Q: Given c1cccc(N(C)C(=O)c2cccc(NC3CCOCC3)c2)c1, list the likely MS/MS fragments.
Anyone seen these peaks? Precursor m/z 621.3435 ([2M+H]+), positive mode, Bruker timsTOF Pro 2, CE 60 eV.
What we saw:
m/e	I %	assignment
67.053	3	C5H7+
106.066	3	C7H8N+
120.044	34	C7H6NO+
134.061	50	C8H8NO+
205.104	8
227.118	100	C14H15N2O+
239.121	8
281.164	2	C18H21N2O+
Collision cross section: 248.6
